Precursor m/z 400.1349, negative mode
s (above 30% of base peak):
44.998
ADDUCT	[M+HCOO]-
CANDIDATE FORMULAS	C16H22FN3O3S (+0.3 ppm), C24H18FNO (-1.5 ppm), C9H19F2N9O2S (+4.6 ppm), C15H27ClFNO3S (-4.9 ppm); 33 CHNOPSFCl formulas within 5 ppm
FORMULA	C16H22FN3O3S
GROUPS	sulfonamide; urea; benzene ring; aryl fluoride
SMILES	O=C(NC1CCC1)N1CCCN(S(=O)(=O)c2ccc(F)cc2)CC1
INSTRUMENT	Orbitrap ID-X
COLLISION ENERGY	60% (normalized)
